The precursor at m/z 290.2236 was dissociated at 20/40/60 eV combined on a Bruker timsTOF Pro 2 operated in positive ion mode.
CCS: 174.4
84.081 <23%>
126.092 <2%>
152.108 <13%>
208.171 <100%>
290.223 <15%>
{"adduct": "[M+H]+", "neutral_mass": "289.2154", "formula": "C17H27N3O", "groups": "amide, pyrrolidine, imidazole", "smiles": "Cc1nccn1CC1CCCN1C(=O)CC1CC(C)(C)C1"}
